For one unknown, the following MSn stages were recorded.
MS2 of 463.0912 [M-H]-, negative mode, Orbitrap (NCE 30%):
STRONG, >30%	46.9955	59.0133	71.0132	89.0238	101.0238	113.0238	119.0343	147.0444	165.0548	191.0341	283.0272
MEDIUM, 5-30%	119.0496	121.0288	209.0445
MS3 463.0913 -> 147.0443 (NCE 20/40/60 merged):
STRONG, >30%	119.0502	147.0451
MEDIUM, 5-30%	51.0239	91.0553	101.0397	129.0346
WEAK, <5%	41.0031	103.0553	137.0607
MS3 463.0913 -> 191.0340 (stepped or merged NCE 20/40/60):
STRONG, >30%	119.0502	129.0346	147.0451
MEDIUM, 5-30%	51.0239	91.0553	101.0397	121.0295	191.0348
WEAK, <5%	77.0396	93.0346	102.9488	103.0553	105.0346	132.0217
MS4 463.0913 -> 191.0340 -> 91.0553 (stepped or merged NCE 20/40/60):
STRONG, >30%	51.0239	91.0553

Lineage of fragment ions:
C18H23O12S- -(C9H16O10S)-> C9H7O2-
C18H23O12S- -(C8H16O8S)-> C10H7O4-
Q: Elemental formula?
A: C18H24O12S
Q: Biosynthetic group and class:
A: Terpenoids > Monoterpenoids
Q: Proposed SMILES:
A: CSC(=O)OCC1=CC(O)C2C(C(=O)O)=COC(OC3OC(CO)C(O)C(O)C3O)C12
Q: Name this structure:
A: paederosidic acid
